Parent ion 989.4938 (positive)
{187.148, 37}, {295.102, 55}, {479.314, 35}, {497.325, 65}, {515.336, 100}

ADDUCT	[M+H]+
NEUTRAL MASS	988.4879
FORMULA	C48H76O21
PRECURSOR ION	C48H77O21+
RDBE	11
CLASS	Lipids and lipid-like molecules / Prenol lipids
NP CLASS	Terpenoids > Triterpenoids
NAME	Esculentoside H
SMILES	C12CC=C3C4CC(C)(C(=O)OC)CCC4(C(=O)OC4OC(CO)C(O)C(O)C4O)CCC3(C)C1(C)CCC1C(C)(CO)C(OC3OCC(OC4OC(CO)C(O)C(O)C4O)C(O)C3O)C(O)CC12C
INSTRUMENT	Orbitrap ID-X
COLLISION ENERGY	NCE 15%
